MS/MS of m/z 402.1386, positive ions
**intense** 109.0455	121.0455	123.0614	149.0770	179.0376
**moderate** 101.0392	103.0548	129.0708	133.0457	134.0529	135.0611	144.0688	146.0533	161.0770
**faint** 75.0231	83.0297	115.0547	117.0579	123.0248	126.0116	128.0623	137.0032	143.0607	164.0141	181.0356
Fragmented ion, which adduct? [M+H]+. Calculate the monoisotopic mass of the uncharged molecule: 401.1306. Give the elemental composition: C21H21ClFN3O2. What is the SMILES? Cn1c(CNC(=O)C2(c3ccc(F)cc3)CCOCC2)nc2cc(Cl)ccc21. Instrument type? Bruker timsTOF Pro 2. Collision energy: 60 eV. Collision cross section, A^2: 194.8.
